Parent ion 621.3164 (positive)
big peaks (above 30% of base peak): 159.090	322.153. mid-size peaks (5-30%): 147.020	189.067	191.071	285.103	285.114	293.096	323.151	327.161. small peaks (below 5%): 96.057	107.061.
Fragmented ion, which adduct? [2M+Na]+. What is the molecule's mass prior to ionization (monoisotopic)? 299.1634. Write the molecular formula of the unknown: C17H21N3O2. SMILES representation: Cc1ccc(CN(C)C(=O)NC2CCCc3occc32)nc1. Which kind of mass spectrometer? Bruker timsTOF Pro 2. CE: 60 eV. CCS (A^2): 249.0.
